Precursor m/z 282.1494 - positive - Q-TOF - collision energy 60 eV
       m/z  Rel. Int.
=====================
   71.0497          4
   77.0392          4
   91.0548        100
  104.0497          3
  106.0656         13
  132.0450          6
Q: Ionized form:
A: [M+H]+
Q: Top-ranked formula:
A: C18H19NO2
Q: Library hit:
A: N-(2-benzylphenyl)oxolane-2-carboxamide
Q: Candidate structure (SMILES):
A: O=C(Nc1ccccc1Cc1ccccc1)C1CCCO1
